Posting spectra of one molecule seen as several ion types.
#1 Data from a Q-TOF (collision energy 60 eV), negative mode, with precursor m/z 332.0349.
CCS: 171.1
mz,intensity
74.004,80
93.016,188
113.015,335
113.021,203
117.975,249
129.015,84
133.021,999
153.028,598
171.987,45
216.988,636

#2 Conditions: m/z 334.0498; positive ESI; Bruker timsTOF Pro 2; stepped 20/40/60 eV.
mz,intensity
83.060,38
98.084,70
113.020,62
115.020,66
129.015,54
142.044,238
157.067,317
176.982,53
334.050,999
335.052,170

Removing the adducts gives 333.0422 from 332.0349 as [M-H]-, 333.0425 from 334.0498 as [M+H]+.
Which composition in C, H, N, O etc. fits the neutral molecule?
C12H13F2N3O2S2
Assigned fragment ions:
from the [M-H]- precursor, 171.987 C6H3FNO2S-; 113.021 C6H3F2-
Which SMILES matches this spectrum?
CC(C)(C)c1nnc(NS(=O)(=O)c2c(F)cccc2F)s1
